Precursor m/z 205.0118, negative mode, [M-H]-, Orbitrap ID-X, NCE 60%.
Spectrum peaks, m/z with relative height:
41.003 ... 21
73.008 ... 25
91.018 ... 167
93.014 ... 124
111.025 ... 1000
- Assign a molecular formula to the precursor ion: C8H4F3O3-
- What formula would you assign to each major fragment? 111.025 C6H4FO-; 93.014 C6H2F-; 91.018 C6H3O-
- Formula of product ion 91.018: C6H3O-
- What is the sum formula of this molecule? C8H5F3O3
- How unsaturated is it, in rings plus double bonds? 5
- Translate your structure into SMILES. O=C(O)c1c(F)cccc1OC(F)F
- Proposed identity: 2-(difluoromethoxy)-6-fluorobenzoic acid
